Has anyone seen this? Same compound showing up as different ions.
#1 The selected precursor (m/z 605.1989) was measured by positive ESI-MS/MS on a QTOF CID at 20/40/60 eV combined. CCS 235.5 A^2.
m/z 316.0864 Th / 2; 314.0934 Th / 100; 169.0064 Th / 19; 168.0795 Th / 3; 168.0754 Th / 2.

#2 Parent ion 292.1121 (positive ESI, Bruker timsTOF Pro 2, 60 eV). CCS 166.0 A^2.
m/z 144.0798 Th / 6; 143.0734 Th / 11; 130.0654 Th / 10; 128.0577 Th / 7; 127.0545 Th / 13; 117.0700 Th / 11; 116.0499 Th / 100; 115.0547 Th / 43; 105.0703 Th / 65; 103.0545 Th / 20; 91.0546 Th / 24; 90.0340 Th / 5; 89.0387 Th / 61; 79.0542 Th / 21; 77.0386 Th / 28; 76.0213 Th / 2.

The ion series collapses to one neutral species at 291.1048 from 605.1989 as [2M+Na]+; 291.1048 from 292.1121 as [M+H]+.
{"formula": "C14H17N3O2S", "fragments": "from the [M+H]+ precursor, 105.0703 C8H9+, 91.0546 C7H7+, 89.0387 C7H5+, 79.0542 C6H7+, 77.0386 C6H5+", "smiles": "CNC(=O)CSc1nnc(CC(C)c2ccccc2)o1", "name": "N-methyl-2-{[5-(2-phenylpropyl)-1,3,4-oxadiazol-2-yl]sulfanyl}acetamide"}
